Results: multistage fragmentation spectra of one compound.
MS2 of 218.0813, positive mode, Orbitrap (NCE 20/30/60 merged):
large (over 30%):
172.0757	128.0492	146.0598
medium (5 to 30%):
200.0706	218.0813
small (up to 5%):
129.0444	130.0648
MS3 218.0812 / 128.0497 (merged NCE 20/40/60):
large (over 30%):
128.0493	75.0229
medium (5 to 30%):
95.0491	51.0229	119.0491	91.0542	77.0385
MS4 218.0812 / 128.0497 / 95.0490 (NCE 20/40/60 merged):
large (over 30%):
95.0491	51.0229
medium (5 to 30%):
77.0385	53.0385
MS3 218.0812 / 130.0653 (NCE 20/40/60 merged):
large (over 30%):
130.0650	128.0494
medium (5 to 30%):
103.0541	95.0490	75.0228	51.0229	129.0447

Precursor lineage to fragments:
C12H12NO3+, minus C3H6O3 gives C9H6N+
C12H12NO3+, minus C3H4O3 gives C9H8N+
ADDUCT: [M+H]+
FORMULA: C12H11NO3
SMILES: CC(C(=O)O)n1ccc2ccccc2c1=O
